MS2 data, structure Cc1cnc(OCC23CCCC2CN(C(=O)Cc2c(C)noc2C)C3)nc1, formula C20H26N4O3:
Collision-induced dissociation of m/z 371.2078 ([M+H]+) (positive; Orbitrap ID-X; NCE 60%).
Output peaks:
Mass,abundance,annotation
68.049,6,C4H6N+
79.054,8,C6H7+
95.085,5,C7H11+
107.085,10,C8H11+
110.060,13,C6H8NO+
111.055,60,C5H7N2O+
124.112,100,C8H14N+
261.160,3,C15H21N2O2+
